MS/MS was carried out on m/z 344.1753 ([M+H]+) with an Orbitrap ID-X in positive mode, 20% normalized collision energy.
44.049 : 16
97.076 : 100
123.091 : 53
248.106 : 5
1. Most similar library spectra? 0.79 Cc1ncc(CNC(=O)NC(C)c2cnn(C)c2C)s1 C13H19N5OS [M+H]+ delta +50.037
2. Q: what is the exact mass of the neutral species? 343.1678
3. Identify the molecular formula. C14H25N5O3S
4. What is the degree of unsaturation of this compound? 5
5. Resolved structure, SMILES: Cc1c(C(C)NC(=O)NC2CCN(S(C)(=O)=O)CC2)cnn1C
